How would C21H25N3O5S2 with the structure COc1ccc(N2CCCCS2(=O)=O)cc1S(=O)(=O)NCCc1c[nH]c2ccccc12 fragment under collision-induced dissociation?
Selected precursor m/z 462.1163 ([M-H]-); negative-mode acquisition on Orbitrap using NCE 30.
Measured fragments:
462.1154 | 0.03 C21H24N3O5S2-; 319.0414 | 1.00 C11H15N2O5S2-; 255.0794 | 0.07; 64.9695 | 0.07;
63.9617 | 0.33; 61.9876 | 0.05
